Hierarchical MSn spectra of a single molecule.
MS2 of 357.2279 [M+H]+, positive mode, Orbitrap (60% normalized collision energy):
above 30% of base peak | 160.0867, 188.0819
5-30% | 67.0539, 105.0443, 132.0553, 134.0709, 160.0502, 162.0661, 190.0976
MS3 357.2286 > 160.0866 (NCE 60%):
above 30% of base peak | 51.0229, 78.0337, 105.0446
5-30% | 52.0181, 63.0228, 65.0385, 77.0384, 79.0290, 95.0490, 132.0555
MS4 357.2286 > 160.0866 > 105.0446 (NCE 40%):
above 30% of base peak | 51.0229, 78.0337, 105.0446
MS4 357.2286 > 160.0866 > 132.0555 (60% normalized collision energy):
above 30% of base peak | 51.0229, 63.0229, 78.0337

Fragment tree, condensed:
C20H29N4O2+ -(C11H19NO2)-> C9H10N3+ -(C3H5N)-> C6H5N2+
C20H29N4O2+ -(C11H19NO2)-> C9H10N3+ -(C2H4)-> C7H6N3+
1. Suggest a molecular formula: C20H28N4O2
2. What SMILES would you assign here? CCn1ncc2cc(C(=O)NC3CCC4(CCOCC4)CC3)c(C)nc21
